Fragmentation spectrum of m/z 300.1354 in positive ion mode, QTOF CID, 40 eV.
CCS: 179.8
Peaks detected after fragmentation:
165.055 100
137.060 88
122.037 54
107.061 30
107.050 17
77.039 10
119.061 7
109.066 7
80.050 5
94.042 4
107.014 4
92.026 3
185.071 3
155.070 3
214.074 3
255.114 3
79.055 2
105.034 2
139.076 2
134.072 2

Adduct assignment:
[M+H]+
What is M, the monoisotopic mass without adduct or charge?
299.1270
Elemental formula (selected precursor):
C16H18N3O3+
Assigned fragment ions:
165.055 C9H9O3+, 137.060 C8H9O2+, 107.061 C6H7N2+, 107.050 C7H7O+, 77.039 C6H5+
Assign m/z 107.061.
C6H7N2+
What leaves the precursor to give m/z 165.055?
C7H9N3
Notable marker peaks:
105.034 = benzoyl; 77.039 = phenyl
Candidate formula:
C16H17N3O3
Rings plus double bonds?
10
Detected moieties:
amide, methoxy, benzene ring, pyrimidine
Canonical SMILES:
COc1cc(OC)cc(C(=O)N2CCc3ncncc3C2)c1
